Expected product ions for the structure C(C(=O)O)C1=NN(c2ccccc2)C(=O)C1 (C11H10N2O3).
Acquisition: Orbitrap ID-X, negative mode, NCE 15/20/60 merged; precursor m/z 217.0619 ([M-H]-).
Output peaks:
faint, up to 5%	65.9981 [C3NO-]
moderate, 5 to 30%	54.0345 [C3H4N-] / 92.0500 [C6H6N-]
intense, over 30%	173.0717 [C10H9N2O-]
